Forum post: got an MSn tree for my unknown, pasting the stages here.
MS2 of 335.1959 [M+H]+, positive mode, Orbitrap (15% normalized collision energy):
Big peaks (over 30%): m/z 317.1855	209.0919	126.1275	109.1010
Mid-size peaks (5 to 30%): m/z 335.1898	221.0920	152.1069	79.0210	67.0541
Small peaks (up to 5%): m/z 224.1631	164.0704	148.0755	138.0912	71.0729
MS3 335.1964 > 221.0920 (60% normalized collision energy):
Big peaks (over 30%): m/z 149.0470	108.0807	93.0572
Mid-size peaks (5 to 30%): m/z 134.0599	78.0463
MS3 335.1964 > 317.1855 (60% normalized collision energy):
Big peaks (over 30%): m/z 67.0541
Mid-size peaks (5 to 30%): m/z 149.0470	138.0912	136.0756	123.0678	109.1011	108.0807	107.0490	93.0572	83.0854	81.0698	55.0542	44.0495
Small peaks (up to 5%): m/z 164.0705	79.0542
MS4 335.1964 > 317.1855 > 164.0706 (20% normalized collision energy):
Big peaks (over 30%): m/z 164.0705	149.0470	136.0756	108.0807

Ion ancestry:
C18H27N2O4+ -(C7H14O)-> C11H13N2O3+
C18H27N2O4+ -(H2O)-> C18H25N2O3+ -(C9H15NO)-> C9H10NO2+
Formula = C18H26N2O4
Smiles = COc1ccc(C)cc1NC(=O)C(=O)NCC(O)C1CCCCC1
